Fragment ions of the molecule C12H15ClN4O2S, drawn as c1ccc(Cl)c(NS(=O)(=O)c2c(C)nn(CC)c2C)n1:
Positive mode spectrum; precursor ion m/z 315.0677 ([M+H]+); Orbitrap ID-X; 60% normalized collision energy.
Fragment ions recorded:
42.0337	999
70.0648	812
109.0757	586	C6H9N2+
95.0601	434	C5H7N2+
67.0540	396
124.0992	366	C7H12N2+
125.1070	237	C7H13N2+
97.0757	213	C5H9N2+
